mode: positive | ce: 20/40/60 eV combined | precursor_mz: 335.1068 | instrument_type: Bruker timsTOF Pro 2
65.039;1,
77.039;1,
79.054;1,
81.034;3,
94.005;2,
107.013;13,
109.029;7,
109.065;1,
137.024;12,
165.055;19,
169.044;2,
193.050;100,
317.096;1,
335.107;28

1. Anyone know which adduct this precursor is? [M+H]+
2. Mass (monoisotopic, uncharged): 334.0987
3. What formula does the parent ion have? C16H19N2O4S+
4. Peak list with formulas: 193.050 C10H9O4+, 165.055 C9H9O3+, 107.013 C6H3O2+
5. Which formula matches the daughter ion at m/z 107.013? C6H3O2+
6. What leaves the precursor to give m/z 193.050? C6H10N2S
7. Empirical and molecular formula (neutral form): C16H18N2O4S
8. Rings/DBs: 9
9. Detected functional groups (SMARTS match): amide, methoxy, benzene ring, thiazole
10. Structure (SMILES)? COc1cc(C(=O)Nc2nc(C(C)C)cs2)cc2c1OCCO2
